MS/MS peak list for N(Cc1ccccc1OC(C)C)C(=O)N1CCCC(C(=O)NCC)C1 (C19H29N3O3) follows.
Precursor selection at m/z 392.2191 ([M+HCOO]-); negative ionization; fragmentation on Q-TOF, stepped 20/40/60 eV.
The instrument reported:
346.210	202
155.119	999	C8H15N2O-
86.060	61	C4H8NO-
Ion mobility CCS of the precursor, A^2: 196.4
